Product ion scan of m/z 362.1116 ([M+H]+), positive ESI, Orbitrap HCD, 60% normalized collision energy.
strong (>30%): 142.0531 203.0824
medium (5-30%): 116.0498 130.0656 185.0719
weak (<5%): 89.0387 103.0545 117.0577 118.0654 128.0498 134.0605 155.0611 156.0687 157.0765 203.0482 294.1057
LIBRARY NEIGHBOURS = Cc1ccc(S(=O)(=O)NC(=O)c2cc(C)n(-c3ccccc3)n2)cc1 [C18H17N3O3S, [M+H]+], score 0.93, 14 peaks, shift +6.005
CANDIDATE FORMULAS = C13H26ClFNO3PS (-0.1 ppm), C13H17F6N3S (-1.1 ppm), C18H14F3N3O2 (+1.4 ppm), C23H17ClFN (+2.7 ppm); 53 CHNOPSFCl formulas within 5 ppm
FORMULA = C18H14F3N3O2
GROUPS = amide, benzene ring, pyrazole, aryl fluoride
SMILES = Cc1cc(C(=O)Nc2ccc(OC(F)F)c(F)c2)nn1-c1ccccc1
